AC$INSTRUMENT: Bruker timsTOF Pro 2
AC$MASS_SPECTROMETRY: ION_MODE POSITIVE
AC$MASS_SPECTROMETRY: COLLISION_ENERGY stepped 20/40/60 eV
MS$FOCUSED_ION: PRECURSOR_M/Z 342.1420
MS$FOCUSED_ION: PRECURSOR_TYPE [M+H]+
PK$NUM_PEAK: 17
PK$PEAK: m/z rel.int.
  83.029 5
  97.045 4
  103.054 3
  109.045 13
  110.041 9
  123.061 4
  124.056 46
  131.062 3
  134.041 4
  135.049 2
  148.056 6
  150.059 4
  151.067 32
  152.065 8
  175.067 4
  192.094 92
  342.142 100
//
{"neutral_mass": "341.1340", "fragments": "175.067 C10H8FN2+; 148.056 C9H7FN+; 109.045 C7H6F+; 103.054 C8H7+; 97.045 C6H6F+", "diagnostic_ions": "109.045 = fluorobenzyl", "formula": "C19H17F2N3O", "rdbe": "12", "smiles": "Cc1cc(NC(=O)CCc2ccc(F)cc2)n(-c2ccc(F)cc2)n1"}
